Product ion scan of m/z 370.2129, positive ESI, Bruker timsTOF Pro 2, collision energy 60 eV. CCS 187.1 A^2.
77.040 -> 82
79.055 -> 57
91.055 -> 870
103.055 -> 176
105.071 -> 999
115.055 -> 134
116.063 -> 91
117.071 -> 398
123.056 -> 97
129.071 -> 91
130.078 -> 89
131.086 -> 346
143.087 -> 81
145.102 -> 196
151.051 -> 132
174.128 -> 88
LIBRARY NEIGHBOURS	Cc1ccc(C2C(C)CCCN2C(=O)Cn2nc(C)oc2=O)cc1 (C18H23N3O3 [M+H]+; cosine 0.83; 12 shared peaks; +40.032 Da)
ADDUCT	[M+H]+
CANDIDATE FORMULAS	C21H27N3O3 (+1.0 ppm), C11H25F2N9O3 (+2.1 ppm), C19H24FN7 (-5.7 ppm), C17H31N5S2 (+9.6 ppm); 46 CHNOPSFCl formulas within 10 ppm
FORMULA	C21H27N3O3
FRAGMENTS	145.102 C11H13+; 131.086 C10H11+; 117.071 C9H9+; 105.071 C8H9+; 91.055 C7H7+
SMILES	COCCn1nc(C(=O)N2CCCC(C)(c3ccccc3)CC2)ccc1=O
NAME	2-(2-methoxyethyl)-6-(4-methyl-4-phenylazepane-1-carbonyl)-2,3-dihydropyridazin-3-one
